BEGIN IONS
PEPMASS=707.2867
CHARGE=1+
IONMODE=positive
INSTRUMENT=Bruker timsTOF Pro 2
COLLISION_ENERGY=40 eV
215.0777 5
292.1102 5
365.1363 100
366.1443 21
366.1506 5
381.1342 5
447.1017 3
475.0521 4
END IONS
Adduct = [2M+Na]+
Formula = C18H19FN4O2
